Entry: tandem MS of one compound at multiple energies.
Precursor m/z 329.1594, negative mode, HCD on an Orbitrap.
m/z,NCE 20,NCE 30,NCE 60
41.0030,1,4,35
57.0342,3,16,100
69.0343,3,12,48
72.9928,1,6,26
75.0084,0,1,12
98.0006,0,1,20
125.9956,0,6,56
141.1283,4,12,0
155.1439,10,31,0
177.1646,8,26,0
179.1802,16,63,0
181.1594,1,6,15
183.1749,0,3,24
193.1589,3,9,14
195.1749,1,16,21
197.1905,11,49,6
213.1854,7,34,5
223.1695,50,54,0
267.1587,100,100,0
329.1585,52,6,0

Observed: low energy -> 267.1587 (C15H23O4-) base peak; high energy -> 57.0342 (C3H5O-) base peak.
Adduct	[M-H]-
Fragments	267.1587 C15H23O4-, 223.1695 C14H23O2-, 213.1854 C13H25O2-, 197.1905 C13H25O-, 195.1749 C13H23O-, 193.1589 C13H21O-, 183.1749 C12H23O-, 181.1594 C12H21O-
Formula	C16H26O7
Smiles	CCCCCCCCCCC1C(=O)OC(C(=O)O)C1(O)C(=O)O
